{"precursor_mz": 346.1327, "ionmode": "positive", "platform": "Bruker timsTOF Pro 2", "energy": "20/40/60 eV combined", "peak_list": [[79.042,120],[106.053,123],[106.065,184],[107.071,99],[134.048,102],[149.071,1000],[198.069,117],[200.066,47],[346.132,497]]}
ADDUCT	[M+H]+
CANDIDATE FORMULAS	C13H23ClF3N3S (+0.3 ppm), C16H25ClNO3P (-1.8 ppm), C18H20ClN3O2 (+3.0 ppm), C11H25ClN3O5P (+9.8 ppm); 64 CHNOPSFCl formulas within 10 ppm
FORMULA	C18H20ClN3O2
FRAGMENTS	149.071 C8H9N2O+, 106.065 C7H8N+, 106.053 C6H6N2+
SMILES	CC(NC(=O)N1CCOC(c2ccccc2Cl)C1)c1cccnc1
